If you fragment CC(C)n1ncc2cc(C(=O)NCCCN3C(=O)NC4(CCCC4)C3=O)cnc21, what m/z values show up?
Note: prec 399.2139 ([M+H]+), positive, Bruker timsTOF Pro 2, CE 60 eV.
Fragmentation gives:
  146.0357 | 100
  118.0405 | 42
  188.0827 | 9
Collision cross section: 206.6
